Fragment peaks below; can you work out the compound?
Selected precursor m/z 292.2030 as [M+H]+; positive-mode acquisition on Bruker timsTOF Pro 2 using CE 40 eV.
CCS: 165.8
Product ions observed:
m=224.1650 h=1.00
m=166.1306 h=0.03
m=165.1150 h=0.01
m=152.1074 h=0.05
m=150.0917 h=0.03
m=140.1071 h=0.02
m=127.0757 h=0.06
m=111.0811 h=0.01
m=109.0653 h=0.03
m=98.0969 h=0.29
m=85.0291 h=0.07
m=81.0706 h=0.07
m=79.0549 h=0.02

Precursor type [M+H]+; M(neutral) = 292.2030 - 1.0073 = 291.1957 Da.
Candidates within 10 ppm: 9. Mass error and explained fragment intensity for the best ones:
C9H25N9S +1.2 ppm, 76%
C14H30NO3P -2.1 ppm, 26%
C16H25N3O2 +3.6 ppm, 89%
C9H22FN9O +8.9 ppm, 24%
Given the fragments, C16H25N3O2 is the most plausible formula (+3.6 ppm; RDBE 6).
Breaking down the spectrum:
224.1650 C13H22NO2+, loss of C3H4N2
127.0757 C7H11O2+, loss of C9H15N3
98.0969 C6H12N+, loss of C10H14N2O2
85.0291 C4H5O2+, loss of C12H21N3
81.0706 C6H9+, loss of C10H17N3O2
Which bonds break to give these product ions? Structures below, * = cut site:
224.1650 *CC1CCCCN1C(=O)CCC1CCCO1
127.0757 *C(=O)CCC1CCCO1
98.0969 *CC1CCCCN1*
Final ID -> O=C(CCC1CCCO1)N1CCCCC1Cn1cccn1 | C16H25N3O2
